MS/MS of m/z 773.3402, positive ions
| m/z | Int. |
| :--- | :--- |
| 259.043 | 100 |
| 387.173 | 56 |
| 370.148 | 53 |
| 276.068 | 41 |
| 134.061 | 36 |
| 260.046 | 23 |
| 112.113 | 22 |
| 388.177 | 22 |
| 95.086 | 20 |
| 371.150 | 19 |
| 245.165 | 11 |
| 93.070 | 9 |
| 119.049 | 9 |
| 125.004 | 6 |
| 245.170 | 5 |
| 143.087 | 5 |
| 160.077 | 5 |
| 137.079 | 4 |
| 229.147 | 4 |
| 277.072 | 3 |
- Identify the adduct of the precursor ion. [2M+H]+
- What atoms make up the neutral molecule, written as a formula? C21H26N2O3S
- Any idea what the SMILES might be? NCC1CCC(NC(=O)c2cccc(CS(=O)(=O)c3ccccc3)c2)CC1
- Instrument: Bruker timsTOF Pro 2
- Energy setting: 60 eV
- Collision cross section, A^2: 277.8
